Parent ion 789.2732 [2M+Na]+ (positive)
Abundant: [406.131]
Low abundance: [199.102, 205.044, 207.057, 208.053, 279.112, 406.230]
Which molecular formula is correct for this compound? C19H21N5O2S. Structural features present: amide, benzene ring, morpholine, thiazole. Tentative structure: Cc1ccc(-n2nnc(C(=O)N3CCOCC3c3nc(C)cs3)c2C)cc1. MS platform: Bruker timsTOF Pro 2. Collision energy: 60 eV. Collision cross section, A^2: 273.5.
